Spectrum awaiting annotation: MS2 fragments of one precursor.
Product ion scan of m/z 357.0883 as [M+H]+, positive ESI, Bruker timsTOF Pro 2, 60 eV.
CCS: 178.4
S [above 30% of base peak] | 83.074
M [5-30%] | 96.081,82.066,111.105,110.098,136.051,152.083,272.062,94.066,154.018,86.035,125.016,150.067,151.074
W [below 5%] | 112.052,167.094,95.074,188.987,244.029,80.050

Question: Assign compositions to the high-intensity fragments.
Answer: 272.062 C13H16Cl2NO+; 152.083 C7H10N3O+; 136.051 C6H6N3O+; 111.105 C7H13N+; 110.098 C7H12N+; 96.081 C6H10N+; 83.074 C5H9N+; 82.066 C5H8N+
Question: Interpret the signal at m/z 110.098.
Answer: C7H12N+
Question: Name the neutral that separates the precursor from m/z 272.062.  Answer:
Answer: C2H3N3O
Question: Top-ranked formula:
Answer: C15H18Cl2N4O2
Question: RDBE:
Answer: 8
Question: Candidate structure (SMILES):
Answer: O=c1nc(C2CCCCN2CCOc2ccc(Cl)cc2Cl)[nH][nH]1
